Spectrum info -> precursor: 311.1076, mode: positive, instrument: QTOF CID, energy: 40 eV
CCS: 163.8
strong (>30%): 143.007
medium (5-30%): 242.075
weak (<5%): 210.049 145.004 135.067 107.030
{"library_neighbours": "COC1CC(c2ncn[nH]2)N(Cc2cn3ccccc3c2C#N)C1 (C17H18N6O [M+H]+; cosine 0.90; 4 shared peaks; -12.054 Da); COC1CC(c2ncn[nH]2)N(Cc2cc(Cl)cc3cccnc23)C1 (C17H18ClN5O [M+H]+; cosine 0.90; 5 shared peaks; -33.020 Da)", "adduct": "[M+H]+", "candidate_formulas": "C17H17F3S (+0.1 ppm), C7H15F5N6S (+1.3 ppm), C14H16ClFN4O (+2.1 ppm); 53 CHNOPSFCl formulas within 10 ppm", "formula": "C14H16ClFN4O", "smiles": "COC1CC(c2ncn[nH]2)N(Cc2ccc(F)cc2Cl)C1", "name": "5-[(2S,4R)-1-[(2-chloro-4-fluorophenyl)methyl]-4-methoxypyrrolidin-2-yl]-1H-1,2,4-triazole"}
